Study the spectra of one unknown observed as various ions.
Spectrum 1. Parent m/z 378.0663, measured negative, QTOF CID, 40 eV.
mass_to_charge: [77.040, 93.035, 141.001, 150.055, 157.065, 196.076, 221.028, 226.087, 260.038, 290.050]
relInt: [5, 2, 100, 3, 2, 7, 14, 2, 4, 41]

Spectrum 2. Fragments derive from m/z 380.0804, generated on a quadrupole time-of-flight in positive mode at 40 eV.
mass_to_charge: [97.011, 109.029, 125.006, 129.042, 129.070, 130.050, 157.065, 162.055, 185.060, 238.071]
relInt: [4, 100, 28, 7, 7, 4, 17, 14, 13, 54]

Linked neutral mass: 379.0736 from 378.0663 as [M-H]-, 379.0731 from 380.0804 as [M+H]+
Deduce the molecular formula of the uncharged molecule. C17H17NO7S
Formula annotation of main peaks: from the [M-H]- precursor, 290.050 C14H12NO4S-, 260.038 C13H10NO3S-, 221.028 C11H9O3S-, 141.001 C6H5O2S-, 77.040 C6H5-
SMILES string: O=C(c1occc1CS(=O)(=O)c1ccccc1)N1CCOC(C(=O)O)C1
